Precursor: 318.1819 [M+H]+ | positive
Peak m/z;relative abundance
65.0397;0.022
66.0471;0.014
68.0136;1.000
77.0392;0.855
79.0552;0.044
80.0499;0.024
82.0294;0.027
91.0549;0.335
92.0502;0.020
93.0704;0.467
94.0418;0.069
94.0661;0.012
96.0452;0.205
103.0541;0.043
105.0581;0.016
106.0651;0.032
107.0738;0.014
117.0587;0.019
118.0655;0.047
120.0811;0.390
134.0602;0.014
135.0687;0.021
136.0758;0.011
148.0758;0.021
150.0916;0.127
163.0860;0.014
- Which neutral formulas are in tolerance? C10H23N9OS (0.0 ppm), C8H25FN7O3P (+1.8 ppm), C17H23N3O3 (+2.2 ppm), C15H20FN7 (-5.7 ppm), C15H22F3N3O (+9.9 ppm); 22 CHNOPSFCl formulas within 10 ppm
- Proposed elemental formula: C17H23N3O3
- Peak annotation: 150.0916 C9H12NO+, 120.0811 C8H10N+, 96.0452 C5H6NO+, 91.0549 C7H7+, 68.0136 C3H2NO+
- Structure, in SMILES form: CCc1noc(C)c1C(=O)N(C)Cc1ncc(C)c(OC)c1C
- Instrument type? Bruker timsTOF Pro 2
- CE: 60 eV
- CCS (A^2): 178.0
